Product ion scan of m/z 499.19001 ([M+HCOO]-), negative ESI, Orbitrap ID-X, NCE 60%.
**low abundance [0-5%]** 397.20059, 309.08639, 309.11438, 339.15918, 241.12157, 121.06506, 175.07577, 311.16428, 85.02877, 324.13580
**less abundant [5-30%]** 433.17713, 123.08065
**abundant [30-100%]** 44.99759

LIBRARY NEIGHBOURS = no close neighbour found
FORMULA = C24H32ClFO5
PRECURSOR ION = C25H33ClFO7-
RDBE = 8
CLASS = Steroids and steroid derivatives / Pregnane steroids
NAME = halcinonide
SMILES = C12CC3C4CCC5=CC(=O)CCC5(C)C4(F)C(O)CC3(C)C1(C(=O)CCl)OC(C)(C)O2
